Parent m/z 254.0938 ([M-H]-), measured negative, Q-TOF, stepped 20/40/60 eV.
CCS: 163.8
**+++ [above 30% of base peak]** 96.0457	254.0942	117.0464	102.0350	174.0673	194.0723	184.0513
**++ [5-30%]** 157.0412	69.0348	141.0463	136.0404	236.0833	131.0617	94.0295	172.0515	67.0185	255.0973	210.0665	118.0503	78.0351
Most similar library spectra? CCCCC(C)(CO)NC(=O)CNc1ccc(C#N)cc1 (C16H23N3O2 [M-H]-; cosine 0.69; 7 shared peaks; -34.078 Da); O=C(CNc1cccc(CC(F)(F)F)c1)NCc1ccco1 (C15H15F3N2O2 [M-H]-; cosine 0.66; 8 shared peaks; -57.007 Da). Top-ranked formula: C14H13N3O2. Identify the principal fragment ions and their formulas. 174.0673 C9H8N3O-, 157.0412 C9H5N2O-, 141.0463 C9H5N2-, 136.0404 C7H6NO2-, 117.0464 C7H5N2-, 102.0350 C7H4N-, 96.0457 C5H6NO-, 69.0348 C4H5O-. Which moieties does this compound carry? amide; aniline nitrogen; nitrile; benzene ring; furan. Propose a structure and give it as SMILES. N#Cc1cccc(NCC(=O)NCc2ccco2)c1. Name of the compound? 2-[(3-cyanophenyl)amino]-N-[(furan-2-yl)methyl]acetamide.
